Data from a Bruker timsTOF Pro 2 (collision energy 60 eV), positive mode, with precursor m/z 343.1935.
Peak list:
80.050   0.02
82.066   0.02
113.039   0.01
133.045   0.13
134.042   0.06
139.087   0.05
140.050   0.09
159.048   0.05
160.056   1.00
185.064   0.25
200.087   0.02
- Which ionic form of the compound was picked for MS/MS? [M+H]+
- Elemental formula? C19H23FN4O
- Enter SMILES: CN1CCN(C2CCN(Cc3cc(F)cc4cccnc34)CC2)C1=O
